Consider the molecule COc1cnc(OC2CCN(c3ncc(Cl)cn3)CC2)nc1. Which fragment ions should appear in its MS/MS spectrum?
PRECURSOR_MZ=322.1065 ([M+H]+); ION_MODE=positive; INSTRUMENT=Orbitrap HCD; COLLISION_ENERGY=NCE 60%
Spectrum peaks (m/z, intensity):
142.017 = 100 C5H5ClN3+,
168.032 = 76 C7H7ClN3+,
196.064 = 17 C9H11ClN3+,
55.054 = 12 C4H7+,
131.001 = 8,
127.050 = 6 C5H7N2O2+,
67.054 = 6 C5H7+,
130.017 = 6 C4H5ClN3+
